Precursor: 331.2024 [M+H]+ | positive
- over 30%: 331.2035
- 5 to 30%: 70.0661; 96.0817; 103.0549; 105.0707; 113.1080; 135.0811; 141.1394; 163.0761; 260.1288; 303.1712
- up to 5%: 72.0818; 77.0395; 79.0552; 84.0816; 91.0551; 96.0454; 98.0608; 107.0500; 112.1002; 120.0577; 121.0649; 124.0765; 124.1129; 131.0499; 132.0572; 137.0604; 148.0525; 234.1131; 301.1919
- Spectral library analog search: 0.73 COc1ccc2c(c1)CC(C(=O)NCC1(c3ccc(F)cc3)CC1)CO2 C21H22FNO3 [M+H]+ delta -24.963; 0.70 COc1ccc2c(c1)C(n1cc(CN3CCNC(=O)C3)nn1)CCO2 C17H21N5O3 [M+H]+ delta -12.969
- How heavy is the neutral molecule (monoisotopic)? 330.1943
- Molecular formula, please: C19H26N2O3
- Indicative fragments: 77.0395 = phenyl, 70.0661 = pyrrolinium (proline/pyrrolidine immonium)
- Which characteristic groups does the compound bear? amide, methoxy, tertiary amine, benzene ring, pyrrolidine
- Molecular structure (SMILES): COc1ccc2c(c1)CC(C(=O)N1CCC(N3CCCC3)C1)CO2
- Instrument: Bruker timsTOF Pro 2
- CE: stepped 20/40/60 eV
- CCS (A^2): 174.1
